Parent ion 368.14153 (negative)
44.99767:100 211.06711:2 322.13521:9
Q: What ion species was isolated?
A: [M+HCOO]-
Q: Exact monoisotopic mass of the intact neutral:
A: 323.1434
Q: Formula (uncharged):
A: C19H18FN3O
Q: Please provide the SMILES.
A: c1cc(F)ccc1-c1nc2ccccn2c1CCC(=O)NC1CC1
Q: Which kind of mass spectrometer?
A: Orbitrap ID-X
Q: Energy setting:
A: merged NCE 15/20/60
